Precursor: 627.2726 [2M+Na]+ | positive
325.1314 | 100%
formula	C20H18N2O
fragments	325.1314 C20H18N2NaO+
instrument	Bruker timsTOF Pro 2
collision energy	40 eV
ccs	261.6
